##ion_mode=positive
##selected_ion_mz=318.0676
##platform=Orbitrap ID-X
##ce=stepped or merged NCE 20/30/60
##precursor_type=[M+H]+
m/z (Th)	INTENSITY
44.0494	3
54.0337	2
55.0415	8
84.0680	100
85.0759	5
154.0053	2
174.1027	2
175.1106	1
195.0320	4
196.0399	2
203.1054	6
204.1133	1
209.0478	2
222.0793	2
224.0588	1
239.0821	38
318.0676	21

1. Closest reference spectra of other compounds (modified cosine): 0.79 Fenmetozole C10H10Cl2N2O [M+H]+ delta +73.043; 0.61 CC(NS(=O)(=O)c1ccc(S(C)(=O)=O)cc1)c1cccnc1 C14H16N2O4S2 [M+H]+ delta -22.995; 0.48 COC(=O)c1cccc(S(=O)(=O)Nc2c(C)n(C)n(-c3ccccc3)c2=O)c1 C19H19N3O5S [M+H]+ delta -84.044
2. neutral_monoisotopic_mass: 317.0601
3. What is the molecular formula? C12H16ClN3O3S
4. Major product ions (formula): 239.0821 C11H14ClN3O+; 203.1054 C11H13N3O+; 195.0320 C9H8ClN2O+; 85.0759 C4H9N2+; 84.0680 C4H8N2+; 55.0415 C3H5N+
5. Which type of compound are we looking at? Benzene and substituted derivatives / Sulfanilides
6. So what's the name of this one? Dabuzalgron
7. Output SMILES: Cc1c(OCC2=NCCN2)ccc(Cl)c1NS(C)(=O)=O
